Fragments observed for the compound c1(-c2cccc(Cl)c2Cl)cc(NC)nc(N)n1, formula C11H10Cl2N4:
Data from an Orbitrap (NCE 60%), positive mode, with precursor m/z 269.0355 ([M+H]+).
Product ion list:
81.0447 (1.00)
56.0495 (0.60)
171.9716 (0.57)
227.0138 (0.55)
252.0090 (0.37) (C11H8Cl2N3+)
209.9873 (0.32)
82.0399 (0.31)
269.0356 (0.31) (C11H11Cl2N4+)
